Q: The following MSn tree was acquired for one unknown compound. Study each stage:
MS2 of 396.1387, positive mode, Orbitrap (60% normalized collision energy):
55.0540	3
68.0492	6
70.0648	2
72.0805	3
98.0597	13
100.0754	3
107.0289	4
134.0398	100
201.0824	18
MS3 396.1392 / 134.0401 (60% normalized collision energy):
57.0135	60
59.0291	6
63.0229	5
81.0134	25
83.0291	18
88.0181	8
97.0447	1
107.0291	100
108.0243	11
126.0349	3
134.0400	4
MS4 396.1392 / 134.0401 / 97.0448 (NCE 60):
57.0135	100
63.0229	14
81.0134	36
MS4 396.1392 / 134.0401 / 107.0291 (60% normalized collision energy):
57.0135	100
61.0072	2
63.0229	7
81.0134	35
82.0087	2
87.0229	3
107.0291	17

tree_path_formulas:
C18H23FN3O4S+, minus C10H18N2O4S gives C8H5FN+, minus CHN gives C7H4F+
1. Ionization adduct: [M+H]+
2. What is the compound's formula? C18H22FN3O4S
3. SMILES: COC1CC(C(=O)N2CCCC2)N(S(=O)(=O)Cc2cc(C#N)ccc2F)C1
